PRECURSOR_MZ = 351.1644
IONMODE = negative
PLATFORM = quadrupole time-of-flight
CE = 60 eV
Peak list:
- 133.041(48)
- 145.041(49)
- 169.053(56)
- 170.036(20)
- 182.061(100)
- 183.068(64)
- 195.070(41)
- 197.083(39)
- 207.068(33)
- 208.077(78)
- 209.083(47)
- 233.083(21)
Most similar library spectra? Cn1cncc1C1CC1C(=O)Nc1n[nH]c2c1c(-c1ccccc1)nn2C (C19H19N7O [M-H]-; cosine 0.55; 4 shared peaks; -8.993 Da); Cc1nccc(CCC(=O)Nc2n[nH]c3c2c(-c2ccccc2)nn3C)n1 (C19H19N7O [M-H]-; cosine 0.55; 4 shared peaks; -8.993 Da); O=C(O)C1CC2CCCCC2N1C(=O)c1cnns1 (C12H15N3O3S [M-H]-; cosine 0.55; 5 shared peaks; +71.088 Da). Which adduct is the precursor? [M-H]-. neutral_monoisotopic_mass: 352.1711. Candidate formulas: C16H29FO5S (-0.8 ppm), C17H22F2N4O2 (+1.7 ppm), C15H27F2N2O3P (-3.0 ppm), C18H31Cl2FO (-5.5 ppm); 52 CHNOPSFCl formulas within 10 ppm. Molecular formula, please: C17H22F2N4O2. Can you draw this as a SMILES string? CC1CN(c2nc3ccccc3nc2NCC(F)(F)CO)CC(C)O1.
